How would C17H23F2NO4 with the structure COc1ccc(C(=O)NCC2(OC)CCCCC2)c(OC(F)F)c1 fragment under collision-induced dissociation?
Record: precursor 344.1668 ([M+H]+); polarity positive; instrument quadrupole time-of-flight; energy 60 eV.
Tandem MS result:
67.0537:12 77.0386:30 82.0225:6 91.0547:7 93.0695:8 95.0294:49 95.0486:13 95.0858:32 97.0444:15 108.0212:6 110.0166:63 125.0402:8 138.0125:6 151.0394:99 153.0354:100 201.0362:9
CCS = 176.0
